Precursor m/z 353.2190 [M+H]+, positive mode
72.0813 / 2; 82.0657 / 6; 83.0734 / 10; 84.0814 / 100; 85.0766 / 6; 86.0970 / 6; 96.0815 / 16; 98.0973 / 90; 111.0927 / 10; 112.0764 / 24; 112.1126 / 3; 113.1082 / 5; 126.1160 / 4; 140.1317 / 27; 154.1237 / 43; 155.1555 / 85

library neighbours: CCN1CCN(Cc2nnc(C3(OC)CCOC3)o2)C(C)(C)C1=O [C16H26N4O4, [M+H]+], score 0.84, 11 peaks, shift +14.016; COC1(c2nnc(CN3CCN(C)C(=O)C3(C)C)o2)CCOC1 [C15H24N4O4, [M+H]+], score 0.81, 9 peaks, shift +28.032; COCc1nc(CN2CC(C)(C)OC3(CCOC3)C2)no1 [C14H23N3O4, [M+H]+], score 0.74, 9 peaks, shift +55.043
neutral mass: 352.2111
candidate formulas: C17H28N4O4 (+1.9 ppm), C15H30F2N4OS (+2.5 ppm), C22H28N2O2 (-9.5 ppm); 31 CHNOPSFCl formulas within 10 ppm
formula: C17H28N4O4
fragments: 155.1555 C9H19N2+, 154.1237 C9H16NO+, 140.1317 C8H16N2+, 112.0764 C6H10NO+, 98.0973 C6H12N+, 96.0815 C6H10N+, 84.0814 C5H10N+, 83.0734 C5H9N+
smiles: C1OCCC1(OC)c1nnc(CN2CCN(CCC)C(=O)C2(C)C)o1
instrument: Bruker timsTOF Pro 2
collision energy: 60 eV
ccs: 191.6
